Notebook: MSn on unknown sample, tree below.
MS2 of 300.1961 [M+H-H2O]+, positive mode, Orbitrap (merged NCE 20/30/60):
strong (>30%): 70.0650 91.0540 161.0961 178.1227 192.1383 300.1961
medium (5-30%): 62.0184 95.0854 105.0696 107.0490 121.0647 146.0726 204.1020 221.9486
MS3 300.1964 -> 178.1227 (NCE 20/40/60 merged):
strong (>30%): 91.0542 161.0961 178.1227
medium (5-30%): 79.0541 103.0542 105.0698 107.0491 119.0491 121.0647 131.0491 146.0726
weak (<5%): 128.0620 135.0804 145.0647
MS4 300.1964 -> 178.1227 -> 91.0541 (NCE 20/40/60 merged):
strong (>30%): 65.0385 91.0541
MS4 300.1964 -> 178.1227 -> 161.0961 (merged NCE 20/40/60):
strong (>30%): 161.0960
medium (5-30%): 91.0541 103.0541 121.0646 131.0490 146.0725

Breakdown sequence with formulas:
C19H26NO2+ -(C8H10O)-> C11H16NO+ -(C4H9NO)-> C7H7+
C19H26NO2+ -(C8H10O)-> C11H16NO+ -(H3N)-> C11H13O+
Formula: C19H27NO3
Smiles: COc1ccccc1C1CCCN1C(=O)CC1(O)CCCCC1
